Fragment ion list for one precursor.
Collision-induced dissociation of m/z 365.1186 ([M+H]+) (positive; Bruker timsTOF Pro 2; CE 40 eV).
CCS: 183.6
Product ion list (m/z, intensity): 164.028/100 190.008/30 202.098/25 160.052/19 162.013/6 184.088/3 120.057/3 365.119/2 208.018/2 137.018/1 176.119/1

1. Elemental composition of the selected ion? C18H17N6OS+
2. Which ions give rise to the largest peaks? 202.098 C11H12N3O+, 190.008 C8H4N3OS+, 184.088 C11H10N3+, 164.028 C7H6N3S+, 162.013 C7H4N3S+, 160.052 C8H6N3O+
3. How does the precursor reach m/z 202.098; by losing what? C7H5N3S
4. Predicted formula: C18H16N6OS
5. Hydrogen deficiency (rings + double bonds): 14
6. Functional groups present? amide, benzene ring, imidazole, thiazole, pyrimidine
7. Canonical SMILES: CCCn1c(NC(=O)c2csc(-c3ncccn3)n2)nc2ccccc21
